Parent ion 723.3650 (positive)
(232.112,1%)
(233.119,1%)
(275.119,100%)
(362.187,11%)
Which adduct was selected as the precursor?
[2M+H]+
Monoisotopic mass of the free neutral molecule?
361.1790
Molecular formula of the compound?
C22H23N3O2
What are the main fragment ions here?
362.187 C22H24N3O2+, 275.119 C18H15N2O+
Structure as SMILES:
Cc1ccc(C(=O)N2CCOCC2)cc1NCc1cnc2ccccc2c1
Which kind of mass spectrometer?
Bruker timsTOF Pro 2
Collision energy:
60 eV
Collision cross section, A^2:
260.4
